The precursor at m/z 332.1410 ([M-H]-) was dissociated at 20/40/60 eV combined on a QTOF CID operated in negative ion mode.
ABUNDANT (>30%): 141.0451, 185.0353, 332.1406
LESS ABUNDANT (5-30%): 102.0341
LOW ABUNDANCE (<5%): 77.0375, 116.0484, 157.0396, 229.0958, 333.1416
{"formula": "C20H19N3O2", "fragments": "185.0353 C10H5N2O2-; 141.0451 C9H5N2-; 102.0341 C7H4N-", "rdbe": "13", "groups": "amide, nitrile, benzene ring, pyrrolidine", "smiles": "N#Cc1ccc(C(=O)NCC(=O)N2CCCC2c2ccccc2)cc1", "name": "4-cyano-N-[2-oxo-2-(2-phenylpyrrolidin-1-yl)ethyl]benzamide"}
